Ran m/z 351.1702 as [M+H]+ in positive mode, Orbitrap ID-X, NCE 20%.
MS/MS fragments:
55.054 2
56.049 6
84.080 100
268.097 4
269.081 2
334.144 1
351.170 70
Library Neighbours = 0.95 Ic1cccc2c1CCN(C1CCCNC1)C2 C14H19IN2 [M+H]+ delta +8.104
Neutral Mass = 350.1630
Candidate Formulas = C21H22N2O3 (-0.3 ppm), C16H31ClN2S2 (+3.4 ppm), C9H25F2N6O4P (-3.9 ppm), C18H29ClF2S (-4.9 ppm); 28 CHNOPSFCl formulas within 5 ppm
Formula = C21H22N2O3
Fragments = 268.097 C16H14NO3+, 84.080 C5H10N+, 56.049 C3H6N+
Smiles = COc1ccccc1-c1cccc2cc(C(=O)NC3CCNCC3)oc12
